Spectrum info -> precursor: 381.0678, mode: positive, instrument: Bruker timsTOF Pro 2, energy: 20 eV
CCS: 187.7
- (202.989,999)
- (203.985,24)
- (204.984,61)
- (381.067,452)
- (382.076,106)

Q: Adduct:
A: [M+Na]+
Q: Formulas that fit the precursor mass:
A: C9H19Cl2F3N4O3 (-0.1 ppm), C17H17ClF2O4 (+0.7 ppm), C21H14N2O2S (+2.7 ppm), C14H21ClF2O4S (-8.8 ppm); 134 CHNOPSFCl formulas within 10 ppm
Q: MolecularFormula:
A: C21H14N2O2S
Q: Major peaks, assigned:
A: 202.989 C7H4N2NaO2S+
Q: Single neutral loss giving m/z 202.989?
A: C14H10
Q: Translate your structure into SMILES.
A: c1ccc2c(c1)C1c3ccccc3C2C2C(=O)N(c3nccs3)C(=O)C12
